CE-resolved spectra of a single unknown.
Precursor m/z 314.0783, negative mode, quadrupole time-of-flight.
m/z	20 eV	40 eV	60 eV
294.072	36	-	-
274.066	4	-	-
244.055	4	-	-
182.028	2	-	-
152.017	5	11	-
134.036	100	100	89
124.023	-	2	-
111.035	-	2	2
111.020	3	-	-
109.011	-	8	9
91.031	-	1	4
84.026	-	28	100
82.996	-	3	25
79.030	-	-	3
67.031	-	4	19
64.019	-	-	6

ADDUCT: [M-H]-
FRAGMENTS: 294.072 C13H13FN3O2S-, 152.017 C7H6NOS-, 134.036 C6H4N3O-, 82.996 C4H3S-
FORMULA: C13H15F2N3O2S
SMILES: O=C(NC(CCO)c1cccs1)c1ccnn1CC(F)F
